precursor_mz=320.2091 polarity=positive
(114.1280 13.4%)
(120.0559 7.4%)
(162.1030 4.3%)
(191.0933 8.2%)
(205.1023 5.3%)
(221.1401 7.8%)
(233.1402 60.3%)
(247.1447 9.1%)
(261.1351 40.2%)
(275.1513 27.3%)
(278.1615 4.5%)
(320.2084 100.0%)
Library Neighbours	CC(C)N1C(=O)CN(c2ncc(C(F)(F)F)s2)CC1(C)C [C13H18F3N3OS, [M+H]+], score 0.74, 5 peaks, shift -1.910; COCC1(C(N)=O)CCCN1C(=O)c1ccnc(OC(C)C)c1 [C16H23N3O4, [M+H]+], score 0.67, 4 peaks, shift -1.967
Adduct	[M+H]+
Formula	C16H25N5O2
Fragments	275.1513 C14H19N4O2+, 261.1351 C13H17N4O2+, 233.1402 C12H17N4O+, 191.0933 C9H11N4O+, 114.1280 C7H16N+
Smiles	CCNC(=O)c1ccc(N2CC(=O)N(C(C)C)C(C)(C)C2)nn1
Name	6-[3,3-dimethyl-5-oxo-4-(propan-2-yl)piperazin-1-yl]-N-ethylpyridazine-3-carboxamide
Instrument	Bruker timsTOF Pro 2
Collision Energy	stepped 20/40/60 eV
Ccs	183.9
